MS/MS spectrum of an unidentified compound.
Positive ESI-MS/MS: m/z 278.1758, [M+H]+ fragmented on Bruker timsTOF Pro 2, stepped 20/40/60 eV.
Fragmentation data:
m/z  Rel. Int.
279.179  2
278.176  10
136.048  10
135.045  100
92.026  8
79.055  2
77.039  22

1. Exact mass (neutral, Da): 277.1678
2. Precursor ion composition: C16H24NO3+
3. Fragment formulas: 135.045 C8H7O2+, 92.026 C6H4O+, 77.039 C6H5+
4. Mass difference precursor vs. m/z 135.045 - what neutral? C8H17NO
5. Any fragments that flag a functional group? 135.045 = methylenedioxybenzyl or methoxybenzoyl; 77.039 = phenyl
6. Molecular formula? C16H23NO3
7. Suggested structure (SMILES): C1CC(COCC)CCN1C(=O)c1ccccc1OC
